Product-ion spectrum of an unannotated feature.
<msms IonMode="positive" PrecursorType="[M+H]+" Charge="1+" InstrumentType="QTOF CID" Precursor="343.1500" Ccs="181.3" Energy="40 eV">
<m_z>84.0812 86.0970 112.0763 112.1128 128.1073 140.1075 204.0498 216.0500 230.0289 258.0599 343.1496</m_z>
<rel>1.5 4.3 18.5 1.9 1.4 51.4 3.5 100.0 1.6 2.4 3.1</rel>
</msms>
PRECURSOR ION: C14H18F3N6O+
FRAGMENTS: 216.0500 C7H5F3N5+, 140.1075 C8H14NO+, 112.0763 C6H10NO+
FORMULA: C14H17F3N6O
GROUPS: amide; aniline nitrogen; piperidine; pyrimidine; trifluoromethyl
SMILES: O=C(CCNc1cc(C(F)(F)F)nc2ncnn12)N1CCCCC1
